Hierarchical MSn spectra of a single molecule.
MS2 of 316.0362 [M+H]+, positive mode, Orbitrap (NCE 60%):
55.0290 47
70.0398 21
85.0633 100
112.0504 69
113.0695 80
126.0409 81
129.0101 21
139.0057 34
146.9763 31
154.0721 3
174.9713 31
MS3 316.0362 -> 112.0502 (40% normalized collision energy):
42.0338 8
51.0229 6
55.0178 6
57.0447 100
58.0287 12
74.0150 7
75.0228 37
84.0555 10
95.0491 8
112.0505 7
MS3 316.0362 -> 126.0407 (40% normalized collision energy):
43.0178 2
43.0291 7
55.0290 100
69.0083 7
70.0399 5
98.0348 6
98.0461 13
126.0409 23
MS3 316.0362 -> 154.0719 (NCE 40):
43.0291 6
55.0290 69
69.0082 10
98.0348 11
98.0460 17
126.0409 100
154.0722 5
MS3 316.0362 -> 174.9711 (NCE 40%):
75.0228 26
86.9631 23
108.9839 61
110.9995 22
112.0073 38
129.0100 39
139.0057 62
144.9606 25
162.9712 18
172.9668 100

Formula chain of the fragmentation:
C11H12Cl2N5O2+ -(C8H8Cl2O)-> C3H4N5O+
C11H12Cl2N5O2+ -(C6H4Cl2O)-> C5H8N5O+
C11H12Cl2N5O2+ -(C4H7N5O)-> C7H5Cl2O+
Formula: C11H11Cl2N5O2
Smiles: CCn1nnc(NC(=O)COc2ccc(Cl)cc2Cl)n1
Name: 2-(2,4-dichlorophenoxy)-N-(2-ethyl-2H-tetrazol-5-yl)acetamide
